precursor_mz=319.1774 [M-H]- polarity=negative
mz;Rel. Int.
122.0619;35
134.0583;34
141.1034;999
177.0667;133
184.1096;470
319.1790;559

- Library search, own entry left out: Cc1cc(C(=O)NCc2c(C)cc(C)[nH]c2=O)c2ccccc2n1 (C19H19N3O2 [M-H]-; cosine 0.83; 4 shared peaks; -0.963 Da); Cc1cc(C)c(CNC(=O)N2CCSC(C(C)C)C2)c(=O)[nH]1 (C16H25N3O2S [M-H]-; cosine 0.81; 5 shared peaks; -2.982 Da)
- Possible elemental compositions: C16H24N4O3 (-0.5 ppm), C9H24N10OS (-2.7 ppm), C14H21FN8 (-8.3 ppm); 19 CHNOPSFCl formulas within 10 ppm
- Assigned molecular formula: C16H24N4O3
- For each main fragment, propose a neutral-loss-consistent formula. 184.1096 C8H14N3O2-; 177.0667 C9H9N2O2-; 141.1034 C7H13N2O-; 122.0619 C7H8NO-
- Structural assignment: CC(=O)NC1CCCN(C(=O)NCc2c(C)cc(C)[nH]c2=O)C1
- Which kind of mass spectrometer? Bruker timsTOF Pro 2
- Which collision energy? 20 eV
- CCS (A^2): 187.0
